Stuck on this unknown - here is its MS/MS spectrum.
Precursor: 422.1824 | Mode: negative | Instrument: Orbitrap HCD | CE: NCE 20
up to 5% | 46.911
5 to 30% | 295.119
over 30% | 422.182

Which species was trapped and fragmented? [M-H]-. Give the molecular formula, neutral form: C22H25N5O4. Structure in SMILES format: COc1ccc(-c2cc3nc4c(c(=O)n3[nH]2)CCN(C(=O)NCC2CCCO2)C4)cc1.
